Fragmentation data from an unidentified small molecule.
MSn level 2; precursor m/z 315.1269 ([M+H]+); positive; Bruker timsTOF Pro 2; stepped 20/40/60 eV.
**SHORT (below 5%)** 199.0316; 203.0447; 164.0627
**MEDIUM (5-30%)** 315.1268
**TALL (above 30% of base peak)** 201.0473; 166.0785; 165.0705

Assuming [M+H]+, what neutral mass results? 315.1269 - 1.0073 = 314.1196 Da.
Of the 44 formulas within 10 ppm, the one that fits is C18H19ClN2O (+3.3 ppm, RDBE 10).
Interpretation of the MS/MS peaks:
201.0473 C13H10Cl+, loss of C5H10N2O
166.0785 C13H10+, loss of C5H10ClN2O
165.0705 C13H9+, loss of C5H11ClN2O
Candidate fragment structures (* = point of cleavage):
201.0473 *C(c1ccccc1)c1cccc(Cl)c1
166.0785 *c1cccc(C(*)c2ccccc2)c1
165.0705 *c1cccc(C(*)c2ccccc2)c1
Output: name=N-[(3-chlorophenyl)(phenyl)methyl]pyrrolidine-3-carboxamide; formula=C18H19ClN2O; smiles=C1(C(=O)NC(c2ccccc2)c2cccc(Cl)c2)CCNC1
